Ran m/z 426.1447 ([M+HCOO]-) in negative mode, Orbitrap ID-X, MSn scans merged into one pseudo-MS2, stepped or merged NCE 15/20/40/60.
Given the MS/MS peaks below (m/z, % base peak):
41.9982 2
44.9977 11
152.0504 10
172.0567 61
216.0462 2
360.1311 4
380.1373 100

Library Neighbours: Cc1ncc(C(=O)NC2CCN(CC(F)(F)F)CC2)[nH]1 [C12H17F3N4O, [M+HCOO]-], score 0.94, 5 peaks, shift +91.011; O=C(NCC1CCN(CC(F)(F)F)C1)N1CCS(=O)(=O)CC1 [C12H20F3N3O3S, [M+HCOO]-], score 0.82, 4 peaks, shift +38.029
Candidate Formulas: C19H19F4N3O (+0.2 ppm), C10H26Cl2FN7O3 (+1.8 ppm), C16H29ClFN3S2 (-2.8 ppm); 50 CHNOPSFCl formulas within 5 ppm
Formula: C19H19F4N3O
Neutral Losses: CH2O2 (formic acid from the adduct) to 380.1373
Class: Pyridines and derivatives / Phenylpyridines
Smiles: O=C(NC1CCN(CC(F)(F)F)CC1)c1ccc(-c2cccc(F)c2)nc1
